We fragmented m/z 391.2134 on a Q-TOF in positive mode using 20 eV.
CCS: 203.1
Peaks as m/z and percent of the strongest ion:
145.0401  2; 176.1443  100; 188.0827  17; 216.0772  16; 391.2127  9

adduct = [M+H]+
formula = C23H26N4O2
precursor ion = C23H27N4O2+
smiles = CC(NC(=O)c1[nH]nc2ccccc12)C(=O)N1CC(c2ccccc2)C(C)(C)C1
name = N-[1-(3,3-dimethyl-4-phenylpyrrolidin-1-yl)-1-oxopropan-2-yl]-2H-indazole-3-carboxamide
